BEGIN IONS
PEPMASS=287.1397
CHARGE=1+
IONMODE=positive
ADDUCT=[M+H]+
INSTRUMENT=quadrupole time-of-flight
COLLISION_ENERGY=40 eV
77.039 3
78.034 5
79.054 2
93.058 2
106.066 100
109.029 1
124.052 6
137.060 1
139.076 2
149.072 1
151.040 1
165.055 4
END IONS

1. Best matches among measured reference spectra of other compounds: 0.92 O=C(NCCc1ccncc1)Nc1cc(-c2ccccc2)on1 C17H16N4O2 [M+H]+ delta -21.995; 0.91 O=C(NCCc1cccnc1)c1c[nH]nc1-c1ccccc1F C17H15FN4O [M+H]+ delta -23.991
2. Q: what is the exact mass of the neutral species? 286.1317
3. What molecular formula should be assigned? C16H18N2O3
4. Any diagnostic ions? 77.039 = phenyl
5. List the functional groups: amide, methoxy, benzene ring, pyridine
6. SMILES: C(Cc1cccnc1)NC(=O)c1ccc(OC)c(OC)c1
